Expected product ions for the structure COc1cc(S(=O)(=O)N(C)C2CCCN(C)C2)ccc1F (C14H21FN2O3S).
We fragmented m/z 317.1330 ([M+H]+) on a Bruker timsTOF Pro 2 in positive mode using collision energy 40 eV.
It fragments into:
70.065[36%] | 72.080[3%] | 81.069[3%] | 82.065[3%] | 84.081[22%] | 96.081[11%] | 98.097[100%] | 99.092[6%] | 119.060[2%] | 125.040[3%] | 140.108[15%] | 168.139[20%]
Ion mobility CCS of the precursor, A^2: 177.0
